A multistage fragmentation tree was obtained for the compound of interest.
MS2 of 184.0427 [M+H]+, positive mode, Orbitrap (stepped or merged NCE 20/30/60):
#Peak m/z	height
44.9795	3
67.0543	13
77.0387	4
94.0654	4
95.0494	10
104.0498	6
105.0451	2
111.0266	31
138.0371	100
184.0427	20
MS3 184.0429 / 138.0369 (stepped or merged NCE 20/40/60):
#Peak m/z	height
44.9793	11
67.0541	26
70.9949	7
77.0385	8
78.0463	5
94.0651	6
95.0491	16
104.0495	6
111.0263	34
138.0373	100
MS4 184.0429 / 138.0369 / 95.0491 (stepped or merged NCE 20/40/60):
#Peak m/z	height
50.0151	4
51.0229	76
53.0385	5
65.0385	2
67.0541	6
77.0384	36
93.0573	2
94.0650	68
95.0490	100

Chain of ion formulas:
C8H10NO2S+, minus CH2O2 gives C7H8NS+
Formula: C8H9NO2S
Smiles: O=C(O)C1CCCc2scnc21
